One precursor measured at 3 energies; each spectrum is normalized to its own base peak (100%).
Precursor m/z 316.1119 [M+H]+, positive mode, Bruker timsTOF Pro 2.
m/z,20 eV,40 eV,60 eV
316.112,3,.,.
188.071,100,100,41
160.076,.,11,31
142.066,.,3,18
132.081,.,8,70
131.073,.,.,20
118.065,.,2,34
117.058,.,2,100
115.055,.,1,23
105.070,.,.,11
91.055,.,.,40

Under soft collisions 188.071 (C11H10NO2+) leads; under hard collisions 117.058 (C8H7N+) leads.
So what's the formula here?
C16H17N3O2S
SMILES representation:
CN(Cc1nccs1)C(=O)c1ccc2c(c1)CCC(=O)N2C
